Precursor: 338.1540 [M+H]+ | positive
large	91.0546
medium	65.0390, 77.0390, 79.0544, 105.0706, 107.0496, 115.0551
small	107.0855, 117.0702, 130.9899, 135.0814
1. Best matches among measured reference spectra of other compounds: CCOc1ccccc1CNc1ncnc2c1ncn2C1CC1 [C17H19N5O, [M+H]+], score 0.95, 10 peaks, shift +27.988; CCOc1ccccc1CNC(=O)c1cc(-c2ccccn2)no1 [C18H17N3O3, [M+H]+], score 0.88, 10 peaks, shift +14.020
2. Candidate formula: C16H23N3O3S
3. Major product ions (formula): 107.0496 C7H7O+, 91.0546 C7H7+, 77.0390 C6H5+
4. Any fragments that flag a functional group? 91.0546 = benzyl/tropylium; 77.0390 = phenyl
5. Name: N-[(2-ethoxyphenyl)methyl]-N-methyl-1-(propan-2-yl)-1H-pyrazole-4-sulfonamide
6. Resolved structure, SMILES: c1(CN(C)S(=O)(=O)c2cnn(C(C)C)c2)ccccc1OCC
7. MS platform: Bruker timsTOF Pro 2
8. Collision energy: 60 eV
9. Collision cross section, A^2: 174.8
